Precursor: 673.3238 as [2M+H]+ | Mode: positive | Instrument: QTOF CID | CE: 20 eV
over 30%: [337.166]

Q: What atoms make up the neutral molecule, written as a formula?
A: C19H20N4O2
Q: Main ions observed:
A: 337.166 C19H21N4O2+
